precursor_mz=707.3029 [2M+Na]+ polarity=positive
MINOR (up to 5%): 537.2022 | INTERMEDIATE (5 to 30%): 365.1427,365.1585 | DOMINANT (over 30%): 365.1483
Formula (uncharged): C19H22N2O4
Instrument: Bruker timsTOF Pro 2
Collision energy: 40 eV
CCS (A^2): 251.3
